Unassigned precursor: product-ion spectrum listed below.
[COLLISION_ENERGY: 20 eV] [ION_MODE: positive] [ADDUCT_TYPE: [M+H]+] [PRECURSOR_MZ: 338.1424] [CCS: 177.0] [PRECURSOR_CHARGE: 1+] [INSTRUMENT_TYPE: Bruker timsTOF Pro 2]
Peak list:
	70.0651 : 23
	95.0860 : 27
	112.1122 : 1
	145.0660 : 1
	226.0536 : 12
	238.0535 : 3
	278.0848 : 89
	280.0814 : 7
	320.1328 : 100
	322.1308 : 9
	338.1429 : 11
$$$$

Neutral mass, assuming [M+H]+: 338.1424 - 1.0073 = 337.1351 Da.
Filtering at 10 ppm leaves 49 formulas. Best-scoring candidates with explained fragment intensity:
C15H17F2N5O2 +0.3 ppm, 94%
C10H23N7O2S2 -1.0 ppm, 94%
C17H23NO4S +1.0 ppm, 94%
C18H16FN5O +3.7 ppm, 94%
C13H23NO9 -6.4 ppm, 94%
Equal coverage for C17H23NO4S and C13H23NO9 in the MS/MS; the formula we report is C17H23NO4S (+1.0 ppm, RDBE 7).
Assign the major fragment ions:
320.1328 C17H22NO3S+, loss of water (H2O)
278.0848 C14H16NO3S+, loss of C3H8O
226.0536 C10H12NO3S+, loss of C7H12O
95.0860 C7H11+, loss of C10H13NO4S
70.0651 C4H8N+, loss of C13H16O4S; pyrrolinium (proline/pyrrolidine immonium)
Interpreted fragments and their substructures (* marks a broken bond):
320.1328 *C(C)CC1CCCN1C(=O)C1Cc2cc(C)ccc2S1(=O)=O
278.0848 *C1CCCN1C(=O)C1Cc2cc(C)ccc2S1(=O)=O
226.0536 *N(*)C(=O)C1Cc2cc(C)ccc2S1(=O)=O
70.0651 *C1CCCN1*
The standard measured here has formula C17H23NO4S and structure Cc1ccc2c(c1)CC(C(=O)N1CCCC1CC(C)O)S2(=O)=O.
